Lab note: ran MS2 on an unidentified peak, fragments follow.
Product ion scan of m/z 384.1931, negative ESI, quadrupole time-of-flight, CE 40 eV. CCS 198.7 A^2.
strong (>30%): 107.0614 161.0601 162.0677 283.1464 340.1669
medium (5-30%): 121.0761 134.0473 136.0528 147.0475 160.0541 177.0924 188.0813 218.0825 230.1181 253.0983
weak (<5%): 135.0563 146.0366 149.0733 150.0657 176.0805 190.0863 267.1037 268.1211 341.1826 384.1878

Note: [M-H]- assumed; M = 384.1931 + 1.0073 = 385.2004 Da.
Mass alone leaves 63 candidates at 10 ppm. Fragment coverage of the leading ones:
C21H27N3O4 +0.6 ppm, 100%
C19H29F2N3OS +1.1 ppm, 98%
C15H28N7O3P +3.3 ppm, 99%
Fragment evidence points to C21H27N3O4; deviation +0.6 ppm, 10 rings plus double bonds.
Formulas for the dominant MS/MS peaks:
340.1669 C19H22N3O3-, loss of C2H4O
253.0983 C15H13N2O2-, loss of C6H13NO2
218.0825 C12H12NO3-, loss of C9H14N2O
177.0924 C11H13O2-, loss of C10H13N3O2
162.0677 C8H8N3O-, loss of C13H18O3
136.0528 C6H6N3O-, loss of C15H20O3
107.0614 C6H7N2-, loss of C15H19NO4
Final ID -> COc1cc(CC2CN(C(=O)c3n[nH]c4c3CC(C)OC4C)C2)cc(OC)c1 | C21H27N3O4
Because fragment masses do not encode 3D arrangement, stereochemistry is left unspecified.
